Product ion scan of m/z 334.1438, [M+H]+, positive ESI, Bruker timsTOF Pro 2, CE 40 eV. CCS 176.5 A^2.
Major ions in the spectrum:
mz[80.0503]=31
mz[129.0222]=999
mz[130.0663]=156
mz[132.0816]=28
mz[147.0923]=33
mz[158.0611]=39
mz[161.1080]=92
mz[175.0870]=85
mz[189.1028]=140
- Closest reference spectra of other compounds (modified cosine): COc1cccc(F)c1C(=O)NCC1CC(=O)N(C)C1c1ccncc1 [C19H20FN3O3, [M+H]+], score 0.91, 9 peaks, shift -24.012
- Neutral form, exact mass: 333.1356
- Candidate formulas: C16H20ClN5O (+2.7 ppm), C12H25ClFNO6 (+3.2 ppm), C13H20FN3O6 (+8.7 ppm); 54 CHNOPSFCl formulas within 10 ppm
- What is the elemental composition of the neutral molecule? C16H20ClN5O
- Which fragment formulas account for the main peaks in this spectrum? 189.1028 C11H13N2O+; 175.0870 C10H11N2O+; 161.1080 C10H13N2+; 158.0611 C10H8NO+; 147.0923 C9H11N2+; 130.0663 C9H8N+; 129.0222 C5H6ClN2+; 80.0503 C5H6N+
- Structure, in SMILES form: CN1C(=O)CC(CNCc2c(Cl)cnn2C)C1c1ccncc1
